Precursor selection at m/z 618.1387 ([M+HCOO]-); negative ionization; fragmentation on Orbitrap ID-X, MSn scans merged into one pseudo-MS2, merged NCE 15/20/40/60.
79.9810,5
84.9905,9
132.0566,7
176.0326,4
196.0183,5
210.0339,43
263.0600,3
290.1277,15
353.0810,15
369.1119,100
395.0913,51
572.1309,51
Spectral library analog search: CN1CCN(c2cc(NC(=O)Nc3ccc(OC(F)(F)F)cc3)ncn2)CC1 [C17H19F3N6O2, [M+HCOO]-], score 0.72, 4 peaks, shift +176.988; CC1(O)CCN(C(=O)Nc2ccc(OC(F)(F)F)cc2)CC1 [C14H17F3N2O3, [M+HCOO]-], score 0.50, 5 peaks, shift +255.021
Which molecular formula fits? C25H22F3N7O4S
Losses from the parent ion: CH2O2 (formic acid from the adduct) to 572.1309
Compound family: Organonitrogen compounds / Amines
Key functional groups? aniline nitrogen, sulfonamide, urea, benzene ring, pyrimidine, trifluoromethyl
Putative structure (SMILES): CN(c1ccc(NC(=O)Nc2ccc(OC(F)(F)F)cc2)cc1)c1ccnc(Nc2cccc(S(N)(=O)=O)c2)n1
